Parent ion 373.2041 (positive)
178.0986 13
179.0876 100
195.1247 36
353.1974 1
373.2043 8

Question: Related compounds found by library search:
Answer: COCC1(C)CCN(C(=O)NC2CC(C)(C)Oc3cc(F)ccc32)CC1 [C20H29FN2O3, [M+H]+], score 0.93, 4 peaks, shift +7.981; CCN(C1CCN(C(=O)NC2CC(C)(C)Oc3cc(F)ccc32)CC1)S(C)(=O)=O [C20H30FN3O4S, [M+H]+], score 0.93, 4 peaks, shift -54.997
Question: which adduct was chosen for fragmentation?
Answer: [M+H]+
Question: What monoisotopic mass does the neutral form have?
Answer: 372.1962
Question: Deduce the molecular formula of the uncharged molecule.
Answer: C20H25FN4O2
Question: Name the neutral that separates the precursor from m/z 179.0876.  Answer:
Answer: C9H14N4O
Question: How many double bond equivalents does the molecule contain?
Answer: 10
Question: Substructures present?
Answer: urea; benzene ring; piperidine; pyrazole; aryl fluoride
Question: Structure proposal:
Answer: CC1(C)CC(NC(=O)N2CCC(c3cn[nH]c3)CC2)c2ccc(F)cc2O1
Question: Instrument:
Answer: Bruker timsTOF Pro 2
Question: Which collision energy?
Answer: 20 eV
Question: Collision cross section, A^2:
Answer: 195.0
